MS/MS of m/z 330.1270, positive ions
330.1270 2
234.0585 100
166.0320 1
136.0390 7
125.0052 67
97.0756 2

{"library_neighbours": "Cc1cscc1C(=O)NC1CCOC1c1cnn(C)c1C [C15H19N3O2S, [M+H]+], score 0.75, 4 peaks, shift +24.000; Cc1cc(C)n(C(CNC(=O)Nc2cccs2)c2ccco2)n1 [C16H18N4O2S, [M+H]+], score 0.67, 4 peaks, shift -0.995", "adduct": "[M+H]+", "candidate_formulas": "C17H19N3O2S (-0.2 ppm), C8H21FN7O2PS (-0.6 ppm), C12H20ClN7S (+2.4 ppm), C14H17F2N3O4 (+3.1 ppm); 26 CHNOPSFCl formulas within 5 ppm", "formula": "C17H19N3O2S", "fragments": "234.0585 C12H12NO2S+; 136.0390 C7H6NO2+; 125.0052 C6H5OS+", "smiles": "Cc1csc(C(=O)NCC(c2ccco2)n2nc(C)cc2C)c1", "instrument": "Orbitrap ID-X", "collision_energy": "20% (normalized)"}
